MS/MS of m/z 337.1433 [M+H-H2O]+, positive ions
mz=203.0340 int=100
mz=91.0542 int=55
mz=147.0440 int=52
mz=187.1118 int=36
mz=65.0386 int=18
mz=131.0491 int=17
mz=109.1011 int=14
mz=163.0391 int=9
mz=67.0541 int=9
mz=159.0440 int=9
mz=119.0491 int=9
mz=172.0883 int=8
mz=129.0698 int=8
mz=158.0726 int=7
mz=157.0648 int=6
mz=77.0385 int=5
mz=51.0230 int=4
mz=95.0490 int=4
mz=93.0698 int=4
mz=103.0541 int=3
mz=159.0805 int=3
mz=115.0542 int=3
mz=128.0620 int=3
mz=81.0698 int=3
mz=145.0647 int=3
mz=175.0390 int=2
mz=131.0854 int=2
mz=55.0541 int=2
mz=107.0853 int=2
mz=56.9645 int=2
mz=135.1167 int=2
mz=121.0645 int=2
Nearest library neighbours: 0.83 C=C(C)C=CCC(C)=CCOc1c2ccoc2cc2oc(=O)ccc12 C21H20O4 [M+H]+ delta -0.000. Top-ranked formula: C21H22O5. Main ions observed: 203.0340 C11H7O4+; 159.0440 C10H7O2+; 109.1011 C8H13+; 67.0541 C5H7+; 65.0386 C5H5+. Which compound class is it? Lipids and lipid-like molecules > Prenol lipids > Terpene lactones. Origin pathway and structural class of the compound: Shikimates and Phenylpropanoids > Coumarins. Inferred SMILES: CC(C)=CC(O)CC(C)=CCOc1c2ccoc2cc2oc(=O)ccc12. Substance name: Notopterol. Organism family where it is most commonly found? Apiaceae. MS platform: Orbitrap ID-X, MSn scans merged into one pseudo-MS2. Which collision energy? NCE 15/20/40/60 merged.
